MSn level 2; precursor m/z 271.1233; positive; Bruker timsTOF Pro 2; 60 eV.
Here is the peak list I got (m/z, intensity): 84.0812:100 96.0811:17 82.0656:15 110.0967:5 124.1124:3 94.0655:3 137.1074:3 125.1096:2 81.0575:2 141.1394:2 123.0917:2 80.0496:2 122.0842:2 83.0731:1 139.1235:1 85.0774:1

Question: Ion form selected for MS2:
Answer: [M+H]+
Question: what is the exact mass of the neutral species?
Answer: 270.1150
Question: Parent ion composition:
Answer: C11H19N4O2S+
Question: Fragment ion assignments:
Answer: 96.0811 C6H10N+; 84.0812 C5H10N+; 82.0656 C5H8N+
Question: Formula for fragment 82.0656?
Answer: C5H8N+
Question: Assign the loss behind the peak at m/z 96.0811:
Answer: C5H9N3O2S
Question: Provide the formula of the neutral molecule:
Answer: C11H18N4O2S
Question: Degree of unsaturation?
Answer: 5
Question: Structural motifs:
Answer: tertiary amine; sulfonamide; piperazine; pyrrolidine; imidazole
Question: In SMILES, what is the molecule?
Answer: CC1CN2CCCC2CN1S(=O)(=O)c1ncc[nH]1
Question: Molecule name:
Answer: 2-({3-methyl-octahydropyrrolo[1,2-a]pyrazin-2-yl}sulfonyl)-1H-imidazole
